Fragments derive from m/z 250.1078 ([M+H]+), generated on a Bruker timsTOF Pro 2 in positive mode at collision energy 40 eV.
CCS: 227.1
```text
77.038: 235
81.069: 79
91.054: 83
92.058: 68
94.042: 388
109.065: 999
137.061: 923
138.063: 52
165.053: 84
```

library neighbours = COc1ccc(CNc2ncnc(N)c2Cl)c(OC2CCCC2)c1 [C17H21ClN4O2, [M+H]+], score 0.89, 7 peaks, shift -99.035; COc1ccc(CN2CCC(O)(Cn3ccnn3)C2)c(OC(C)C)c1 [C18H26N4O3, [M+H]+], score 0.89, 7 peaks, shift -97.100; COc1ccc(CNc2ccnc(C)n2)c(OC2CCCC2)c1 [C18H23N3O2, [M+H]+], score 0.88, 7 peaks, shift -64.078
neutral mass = 249.1001
formula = C13H15NO4
fragments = 137.061 C8H9O2+; 109.065 C7H9O+; 94.042 C6H6O+
diagnostic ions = 91.054 = benzyl/tropylium, 77.038 = phenyl
name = 2-(cyclopropylformamido)-2-(4-methoxyphenyl)acetic acid
smiles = COc1ccc(C(NC(=O)C2CC2)C(=O)O)cc1
